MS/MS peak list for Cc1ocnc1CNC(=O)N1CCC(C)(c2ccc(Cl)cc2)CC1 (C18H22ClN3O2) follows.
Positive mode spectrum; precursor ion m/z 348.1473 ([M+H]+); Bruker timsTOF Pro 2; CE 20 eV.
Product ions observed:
m/z,rel_int
210.1048,100
348.1477,91
253.1111,74
236.0841,67
139.0507,23
96.0451,18
305.1413,7
193.0785,3
CCS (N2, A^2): 183.2
